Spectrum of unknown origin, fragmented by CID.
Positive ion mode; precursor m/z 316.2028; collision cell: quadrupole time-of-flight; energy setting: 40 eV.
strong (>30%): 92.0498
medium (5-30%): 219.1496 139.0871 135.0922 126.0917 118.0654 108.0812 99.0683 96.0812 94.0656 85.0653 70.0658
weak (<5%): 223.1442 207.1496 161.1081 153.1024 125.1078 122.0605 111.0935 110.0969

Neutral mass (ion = [M+H]+): 316.2028 - 1.0073 = 315.1955 Da.
With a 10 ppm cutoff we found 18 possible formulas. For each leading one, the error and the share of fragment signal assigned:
C11H25N9S +0.5 ppm, 80%
C15H26FN3O3 -0.9 ppm, 88%
C18H25N3O2 +2.7 ppm, 99%
C11H22FN9O +7.6 ppm, 99%
C15H29N3O2S -8.0 ppm, 88%
Coverage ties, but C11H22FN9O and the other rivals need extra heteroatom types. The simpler C18H25N3O2 is right (+2.7 ppm; RDBE 8).
Interpreting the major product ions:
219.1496 C13H19N2O+, loss of C5H7NO
135.0922 C8H11N2+, loss of C10H15NO2
126.0917 C7H12NO+, loss of C11H14N2O
99.0683 C5H9NO+, loss of C13H17N2O
94.0656 C6H8N+, loss of C12H18N2O2
92.0498 C6H6N+, loss of C12H20N2O2
85.0653 C5H9O+, loss of C13H17N3O
Fragment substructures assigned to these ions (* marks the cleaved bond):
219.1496 *CC(*)N(Cc1cccnc1)CC1CCCO1
126.0917 *C1CCN(C2CC2)C1=O
99.0683 *N(*)CC1CCCO1
94.0656 *Cc1cccnc1
Final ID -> n1cccc(CN(CC2CCCO2)C2CCN(C3CC3)C2=O)c1 | C18H25N3O2
